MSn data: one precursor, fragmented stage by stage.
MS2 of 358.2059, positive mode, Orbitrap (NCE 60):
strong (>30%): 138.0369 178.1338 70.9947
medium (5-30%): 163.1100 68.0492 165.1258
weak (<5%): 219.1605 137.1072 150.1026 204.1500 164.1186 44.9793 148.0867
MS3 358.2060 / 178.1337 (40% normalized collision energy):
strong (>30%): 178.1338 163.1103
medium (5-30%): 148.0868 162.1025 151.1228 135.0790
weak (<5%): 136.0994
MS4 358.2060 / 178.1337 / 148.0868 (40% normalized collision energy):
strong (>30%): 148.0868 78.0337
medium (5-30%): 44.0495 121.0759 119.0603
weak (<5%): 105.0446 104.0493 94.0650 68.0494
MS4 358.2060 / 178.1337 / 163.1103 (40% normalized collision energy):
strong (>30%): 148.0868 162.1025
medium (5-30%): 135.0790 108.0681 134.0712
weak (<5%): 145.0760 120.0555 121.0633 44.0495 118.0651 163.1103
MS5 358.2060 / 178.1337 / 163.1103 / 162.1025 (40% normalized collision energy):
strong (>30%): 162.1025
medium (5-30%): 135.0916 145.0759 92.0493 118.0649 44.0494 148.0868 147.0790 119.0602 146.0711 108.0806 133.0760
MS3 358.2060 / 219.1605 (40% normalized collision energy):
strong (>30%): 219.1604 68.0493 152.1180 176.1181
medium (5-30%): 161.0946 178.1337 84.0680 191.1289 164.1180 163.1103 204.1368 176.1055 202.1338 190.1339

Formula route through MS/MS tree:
C19H28N5S+, minus C9H12N2S gives C10H16N3+, minus C2H6 gives C8H10N3+
C19H28N5S+, minus C9H12N2S gives C10H16N3+, minus CH3 gives C9H13N3+, minus H gives C9H12N3+
C19H28N5S+, minus C7H9NS gives C12H19N4+
1. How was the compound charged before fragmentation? [M+H]+
2. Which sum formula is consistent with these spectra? C19H27N5S
3. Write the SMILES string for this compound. CC(C)(C)c1cc(N2CCN(Cc3csc(C4CC4)n3)CC2)ncn1
